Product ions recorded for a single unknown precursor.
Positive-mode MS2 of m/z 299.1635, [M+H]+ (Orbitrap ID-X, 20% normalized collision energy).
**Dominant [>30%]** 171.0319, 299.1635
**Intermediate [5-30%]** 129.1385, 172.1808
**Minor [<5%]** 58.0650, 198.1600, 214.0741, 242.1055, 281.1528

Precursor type [M+H]+; M(neutral) = 299.1635 - 1.0073 = 298.1562 Da.
13 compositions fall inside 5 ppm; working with C14H23ClN4O (+0.6 ppm; RDBE 5).
Key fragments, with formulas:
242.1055 C11H17ClN3O+, loss of C3H7N
214.0741 C9H13ClN3O+, loss of C5H11N
172.1808 C9H22N3+, loss of C5H2ClNO
171.0319 C7H8ClN2O+, loss of C7H16N2
129.1385 C7H17N2+, loss of C7H7ClN2O
Fragment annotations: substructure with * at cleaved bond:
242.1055 *N(CCNC(=O)c1cc(Cl)c[nH]1)CC(*)(C)C
172.1808 *NCCN1CCN(C)C(C)(C)C1
171.0319 *CCNC(=O)c1cc(Cl)c[nH]1
129.1385 *N1CCN(C)C(C)(C)C1
Everything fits CN1CCN(CCNC(=O)c2cc(Cl)c[nH]2)CC1(C)C, a C14H23ClN4O molecule.
